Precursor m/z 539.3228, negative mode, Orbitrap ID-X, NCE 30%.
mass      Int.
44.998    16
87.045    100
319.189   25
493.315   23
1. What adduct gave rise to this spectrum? [M+HCOO]-
2. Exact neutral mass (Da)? 494.3244
3. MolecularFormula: C28H46O7
4. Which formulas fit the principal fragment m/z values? 493.315 C28H45O7-, 87.045 C4H7O2-
5. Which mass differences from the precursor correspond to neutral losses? CH2O2 (formic acid from the adduct) to 493.315
6. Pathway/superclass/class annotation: Terpenoids; Steroids; Ecdysteroids
7. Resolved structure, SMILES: CC(C)C(C)(O)CC(O)C(C)(O)C1CCC2(O)C3=CC(=O)C4CC(O)C(O)CC4(C)C3CCC12C
8. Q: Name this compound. Panuosterone
9. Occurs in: Tapinella panuoides
